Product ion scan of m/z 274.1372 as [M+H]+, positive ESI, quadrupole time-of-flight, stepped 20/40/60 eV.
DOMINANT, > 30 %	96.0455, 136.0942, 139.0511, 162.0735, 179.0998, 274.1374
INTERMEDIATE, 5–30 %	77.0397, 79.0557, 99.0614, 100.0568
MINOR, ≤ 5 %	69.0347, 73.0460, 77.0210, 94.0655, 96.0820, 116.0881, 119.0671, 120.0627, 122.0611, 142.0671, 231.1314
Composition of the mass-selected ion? C12H18F2N3O2+
Give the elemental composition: C12H17F2N3O2
Determine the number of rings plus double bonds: 5
Substructures: urea, piperidine
Inferred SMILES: Cc1ocnc1CNC(=O)N1CCC(C(F)F)CC1
